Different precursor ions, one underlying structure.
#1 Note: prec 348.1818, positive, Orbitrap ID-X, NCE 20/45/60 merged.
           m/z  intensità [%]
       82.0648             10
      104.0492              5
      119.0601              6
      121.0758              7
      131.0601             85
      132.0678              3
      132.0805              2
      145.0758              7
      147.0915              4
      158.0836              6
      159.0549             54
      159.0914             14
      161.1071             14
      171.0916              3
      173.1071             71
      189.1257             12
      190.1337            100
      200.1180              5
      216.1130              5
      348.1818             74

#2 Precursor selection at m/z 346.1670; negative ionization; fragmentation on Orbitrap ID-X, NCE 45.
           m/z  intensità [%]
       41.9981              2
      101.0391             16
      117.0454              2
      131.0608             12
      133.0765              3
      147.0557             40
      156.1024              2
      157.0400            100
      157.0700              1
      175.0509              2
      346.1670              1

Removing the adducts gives 347.1745 from 348.1818 as [M+H]+, 347.1743 from 346.1670 as [M-H]-.
FORMULA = C20H21N5O
FRAGMENTS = from the [M+H]+ precursor, 190.1337 C11H16N3+; 173.1071 C11H13N2+; 161.1071 C10H13N2+; 159.0549 C9H7N2O+; 131.0601 C8H7N2+
SMILES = O=C(Cc1[nH]nc2ccccc12)N1Cc2ncccc2N2CCCC2C1
